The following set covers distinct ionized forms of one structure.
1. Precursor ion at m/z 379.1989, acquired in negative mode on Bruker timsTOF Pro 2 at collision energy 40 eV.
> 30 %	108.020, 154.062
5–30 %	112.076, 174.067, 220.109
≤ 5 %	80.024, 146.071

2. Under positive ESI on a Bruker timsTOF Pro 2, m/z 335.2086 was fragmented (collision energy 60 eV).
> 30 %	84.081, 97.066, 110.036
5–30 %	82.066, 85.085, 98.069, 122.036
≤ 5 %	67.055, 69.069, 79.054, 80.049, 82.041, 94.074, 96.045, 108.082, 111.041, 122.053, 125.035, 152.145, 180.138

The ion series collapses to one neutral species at 334.2007 from 379.1989 as [M+HCOO]-, 334.2013 from 335.2086 as [M+H]+.
1. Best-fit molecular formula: C17H26N4O3
2. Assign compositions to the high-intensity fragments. from the [M+HCOO]- precursor, 220.109 C11H14N3O2-; 174.067 C9H8N3O-; 154.062 C6H8N3O2-; 112.076 C6H10NO-; 108.020 C4H2N3O-
3. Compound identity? rac-ethyl 5-amino-1-{1-[(1R,2R)-2-ethylcyclopropanecarbonyl]piperidin-4-yl}-1H-imidazole-4-carboxylate
4. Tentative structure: CCOC(=O)c1ncn(C2CCN(C(=O)C3CC3CC)CC2)c1N
